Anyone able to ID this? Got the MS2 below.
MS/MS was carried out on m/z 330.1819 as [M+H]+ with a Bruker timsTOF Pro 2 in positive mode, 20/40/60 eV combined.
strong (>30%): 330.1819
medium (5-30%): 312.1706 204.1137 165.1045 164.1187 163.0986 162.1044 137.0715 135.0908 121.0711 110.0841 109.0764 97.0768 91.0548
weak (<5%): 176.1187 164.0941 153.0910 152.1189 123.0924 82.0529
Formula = C18H23N3O3
Smiles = CCn1ccnc1C1OCCC1NC(=O)COc1ccc(C)cc1
Name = N-[(2S,3S)-2-(1-ethyl-1H-imidazol-2-yl)oxolan-3-yl]-2-(4-methylphenoxy)acetamide
